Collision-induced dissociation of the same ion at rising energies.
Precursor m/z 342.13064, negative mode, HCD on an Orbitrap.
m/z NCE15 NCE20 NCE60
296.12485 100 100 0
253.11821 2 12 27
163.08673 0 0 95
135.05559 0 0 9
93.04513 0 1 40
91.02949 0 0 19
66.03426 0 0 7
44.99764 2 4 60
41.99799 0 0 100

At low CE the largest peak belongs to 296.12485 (C13H18N3O5-); by high CE, 41.99799 (CNO-) is largest.
1. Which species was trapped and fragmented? [M+HCOO]-
2. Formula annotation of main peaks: 296.12485 C13H18N3O5-; 253.11821 C12H17N2O4-; 93.04513 C5H5N2-; 91.02949 C5H3N2-; 41.99799 CNO-
3. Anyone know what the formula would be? C13H19N3O5
4. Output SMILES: CC(C)C(=O)Nc1ccn(C2CC(O)C(CO)O2)c(=O)n1
